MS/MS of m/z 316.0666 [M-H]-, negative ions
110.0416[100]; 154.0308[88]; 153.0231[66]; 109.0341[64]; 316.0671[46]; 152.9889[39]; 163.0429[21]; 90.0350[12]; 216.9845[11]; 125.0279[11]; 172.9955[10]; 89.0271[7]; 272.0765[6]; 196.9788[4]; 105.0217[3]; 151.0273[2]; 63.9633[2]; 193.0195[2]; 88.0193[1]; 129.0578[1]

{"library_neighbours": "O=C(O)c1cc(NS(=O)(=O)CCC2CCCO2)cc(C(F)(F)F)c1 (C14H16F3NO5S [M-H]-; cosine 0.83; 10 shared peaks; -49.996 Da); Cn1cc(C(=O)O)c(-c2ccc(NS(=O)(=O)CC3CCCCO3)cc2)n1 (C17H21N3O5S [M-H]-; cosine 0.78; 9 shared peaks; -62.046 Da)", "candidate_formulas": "C13H16FNO5S (+1.7 ppm), C15H18Cl2FNO (-3.4 ppm), C13H19NO4S2 (-5.3 ppm); 57 CHNOPSFCl formulas within 10 ppm", "formula": "C13H16FNO5S", "smiles": "O=C(O)c1ccc(F)c(NS(=O)(=O)CC2CCCCO2)c1", "instrument": "Bruker timsTOF Pro 2", "collision_energy": "40 eV", "ccs": "169.5"}
